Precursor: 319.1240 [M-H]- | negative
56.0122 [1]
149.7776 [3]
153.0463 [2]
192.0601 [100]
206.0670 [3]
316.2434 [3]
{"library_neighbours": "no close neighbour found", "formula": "C15H20N4O2S", "smiles": "Cc1ccc(Cn2nccc2NC(=O)NCC2CCCO2)s1", "instrument": "Bruker timsTOF Pro 2", "collision_energy": "20 eV", "ccs": "188.7"}
